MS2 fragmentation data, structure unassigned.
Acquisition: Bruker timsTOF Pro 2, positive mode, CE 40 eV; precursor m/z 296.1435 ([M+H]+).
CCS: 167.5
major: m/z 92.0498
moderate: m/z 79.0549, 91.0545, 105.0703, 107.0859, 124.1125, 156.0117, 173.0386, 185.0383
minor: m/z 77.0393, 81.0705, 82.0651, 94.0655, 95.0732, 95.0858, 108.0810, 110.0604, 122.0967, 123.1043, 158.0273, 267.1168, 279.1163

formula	C14H21N3O2S
smiles	Cc1ccc(S(=O)(=O)N2CC3CCC2(CN)CC3)cn1
